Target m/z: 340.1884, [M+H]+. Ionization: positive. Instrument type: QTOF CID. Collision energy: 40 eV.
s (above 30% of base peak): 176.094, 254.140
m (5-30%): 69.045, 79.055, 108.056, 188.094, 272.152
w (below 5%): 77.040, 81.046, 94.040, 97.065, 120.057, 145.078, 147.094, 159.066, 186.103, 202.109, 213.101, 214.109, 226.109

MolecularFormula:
C17H21N7O
Which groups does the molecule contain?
alcohol; aniline nitrogen; imidazole; pyrazole; pyrimidine
Give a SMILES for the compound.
Cc1cc(-n2cccn2)nc(NC2CC(Cn3ccnc3)CC2O)n1
